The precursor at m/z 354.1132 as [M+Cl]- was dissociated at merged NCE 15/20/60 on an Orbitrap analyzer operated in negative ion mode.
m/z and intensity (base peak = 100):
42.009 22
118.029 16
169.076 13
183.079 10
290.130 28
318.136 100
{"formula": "C18H17N5O", "smiles": "COc1ccc(-n2nnnc2-c2c[nH]c3c(C)c(C)ccc23)cc1"}
